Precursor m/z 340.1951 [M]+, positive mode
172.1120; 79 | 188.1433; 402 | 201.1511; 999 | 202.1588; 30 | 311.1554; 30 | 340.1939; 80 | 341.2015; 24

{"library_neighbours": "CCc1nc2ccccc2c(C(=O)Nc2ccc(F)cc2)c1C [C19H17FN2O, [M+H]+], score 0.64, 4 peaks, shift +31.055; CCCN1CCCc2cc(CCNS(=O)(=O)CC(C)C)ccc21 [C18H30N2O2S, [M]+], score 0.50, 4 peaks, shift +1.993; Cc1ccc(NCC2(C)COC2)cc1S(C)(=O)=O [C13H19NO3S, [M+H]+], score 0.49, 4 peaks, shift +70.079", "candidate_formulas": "C23H29Cl (-0.4 ppm), C15H33ClN2O2S (+1.5 ppm), C21H25FN2O (+1.6 ppm), C19H30FO2P (-3.2 ppm), C13H29FN4O3S (+3.6 ppm); 17 CHNOPSFCl formulas within 5 ppm", "formula": "C21H25FN2O", "fragments": "311.1554 C19H20FN2O+, 202.1588 C14H20N+, 201.1511 C14H19N+, 188.1433 C13H18N+, 172.1120 C12H14N+", "smiles": "CCCN1CCCc2cc(CCNC(=O)c3ccccc3F)ccc21", "instrument": "Orbitrap ID-X", "collision_energy": "NCE 20"}
